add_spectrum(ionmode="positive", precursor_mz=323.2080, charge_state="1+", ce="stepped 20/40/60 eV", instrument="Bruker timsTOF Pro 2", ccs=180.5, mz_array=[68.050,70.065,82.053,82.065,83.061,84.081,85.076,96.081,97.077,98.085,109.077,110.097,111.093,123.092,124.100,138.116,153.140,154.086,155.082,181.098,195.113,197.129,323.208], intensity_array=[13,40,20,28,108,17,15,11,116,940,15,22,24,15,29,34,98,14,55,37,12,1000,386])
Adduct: [M+H]+
Formula: C16H26N4O3
Smiles: CC1CC(N2CCN(Cc3noc(C(C)(C)C)n3)CC2)C(=O)O1
